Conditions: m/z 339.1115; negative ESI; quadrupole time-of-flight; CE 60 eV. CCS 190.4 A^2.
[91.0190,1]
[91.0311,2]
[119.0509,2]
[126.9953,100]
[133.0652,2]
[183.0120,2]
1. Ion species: [M-H]-
2. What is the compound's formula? C16H21ClN2O4
3. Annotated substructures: carboxylic acid, lactam, tertiary amine, benzene ring, piperazine, aryl chloride
4. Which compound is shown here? 3-chloro-4-{2-[3-oxo-2-(propan-2-yl)piperazin-1-yl]ethoxy}benzoic acid
5. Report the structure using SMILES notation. CC(C)C1C(=O)NCCN1CCOc1ccc(C(=O)O)cc1Cl
